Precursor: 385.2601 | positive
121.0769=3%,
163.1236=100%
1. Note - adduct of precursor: [M+H]+
2. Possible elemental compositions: C22H32N4O2 (+0.8 ppm), C18H28N10 (+7.8 ppm), C14H33FN6O5 (+8.3 ppm); 37 CHNOPSFCl formulas within 10 ppm
3. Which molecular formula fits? C22H32N4O2
4. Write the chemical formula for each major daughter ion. 163.1236 C10H15N2+
5. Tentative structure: C(c1ccc(N(C)C(C)C)nc1)N1CCC(NC(=O)c2cc(C)oc2C)CC1
6. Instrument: Bruker timsTOF Pro 2
7. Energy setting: 20 eV
8. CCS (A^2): 209.5
